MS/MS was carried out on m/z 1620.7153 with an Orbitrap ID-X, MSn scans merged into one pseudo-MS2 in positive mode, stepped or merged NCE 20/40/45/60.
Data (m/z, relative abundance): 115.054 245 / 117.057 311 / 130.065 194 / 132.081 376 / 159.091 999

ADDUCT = [M+H]+
FORMULA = C72H101N17O26
FRAGMENTS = 159.091 C10H11N2+, 132.081 C9H10N+, 130.065 C9H8N+, 117.057 C8H7N+, 115.054 C9H7+
CLASS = Organic acids and derivatives > Peptidomimetics > Depsipeptides
SMILES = OC(=O)CC(C)C1NC(=O)C(CO)NC(=O)CNC(=O)C(CC(=O)O)NC(=O)C(C)NC(=O)C(CC(=O)O)NC(=O)C(CCCN)NC(=O)CNC(=O)C(NC(=O)C(CC(=O)O)NC(=O)C(CC(N)=O)NC(=O)C(Cc2c[nH]c3ccccc23)NC(=O)CCCCCCCCC)C(C)OC(=O)C(CC(=O)c2ccccc2N)NC1=O
NAME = Daptomycin
